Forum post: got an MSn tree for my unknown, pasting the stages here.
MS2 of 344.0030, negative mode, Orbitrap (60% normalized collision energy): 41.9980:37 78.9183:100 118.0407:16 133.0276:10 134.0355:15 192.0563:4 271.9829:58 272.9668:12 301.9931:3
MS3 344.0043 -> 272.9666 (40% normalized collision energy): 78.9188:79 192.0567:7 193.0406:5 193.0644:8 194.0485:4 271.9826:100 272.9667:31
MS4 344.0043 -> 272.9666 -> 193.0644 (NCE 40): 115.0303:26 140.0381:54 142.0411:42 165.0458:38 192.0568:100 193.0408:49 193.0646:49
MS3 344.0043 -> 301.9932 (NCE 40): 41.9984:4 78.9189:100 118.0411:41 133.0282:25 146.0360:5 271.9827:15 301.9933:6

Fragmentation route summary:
C15H11BrN3O2- -(C3H5NO)-> C12H6BrN2O-
C15H11BrN3O2- -(C2H2O)-> C13H9BrN3O-
1. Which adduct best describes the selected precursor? [M-H]-
2. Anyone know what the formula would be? C15H12BrN3O2
3. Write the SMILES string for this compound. O=C1CCN(C(=O)c2ccc(Br)cc2)c2cnccc2N1
